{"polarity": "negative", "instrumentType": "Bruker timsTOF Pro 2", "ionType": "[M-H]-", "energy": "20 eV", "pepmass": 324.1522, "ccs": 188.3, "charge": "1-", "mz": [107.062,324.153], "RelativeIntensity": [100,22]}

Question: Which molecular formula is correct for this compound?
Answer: C19H20FN3O
Question: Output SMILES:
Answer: c1ccc(C=C2CCN(C(=O)Nc3ccnc(C)c3)CC2)cc1F
Question: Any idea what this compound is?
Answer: 4-[(3-fluorophenyl)methylidene]-N-(2-methylpyridin-4-yl)piperidine-1-carboxamide
